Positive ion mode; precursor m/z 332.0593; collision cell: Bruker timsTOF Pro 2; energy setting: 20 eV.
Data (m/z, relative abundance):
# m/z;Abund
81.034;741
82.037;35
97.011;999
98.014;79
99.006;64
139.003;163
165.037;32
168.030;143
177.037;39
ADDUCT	[M+H]+
FORMULA	C16H13NO5S
SMILES	O=C(O)c1ccc(C(=O)N(Cc2ccco2)Cc2cccs2)o1
